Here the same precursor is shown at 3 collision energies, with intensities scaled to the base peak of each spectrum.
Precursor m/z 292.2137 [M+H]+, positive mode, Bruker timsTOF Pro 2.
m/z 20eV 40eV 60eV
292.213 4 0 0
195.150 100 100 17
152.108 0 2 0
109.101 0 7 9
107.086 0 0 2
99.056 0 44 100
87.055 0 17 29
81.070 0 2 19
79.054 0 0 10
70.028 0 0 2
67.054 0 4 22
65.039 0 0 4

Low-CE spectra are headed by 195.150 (C11H19N2O+); high-CE spectra are headed by 99.056 (C4H7N2O+).
{"fragments": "195.150 C11H19N2O+, 99.056 C4H7N2O+, 87.055 C3H7N2O+, 81.070 C6H9+, 79.054 C6H7+, 67.054 C5H7+", "formula": "C15H25N5O", "smiles": "CCc1nncn1CCNC(=O)N1CCC2CCCCC21", "name": "N-[2-(3-ethyl-4H-1,2,4-triazol-4-yl)ethyl]-octahydro-1H-indole-1-carboxamide"}
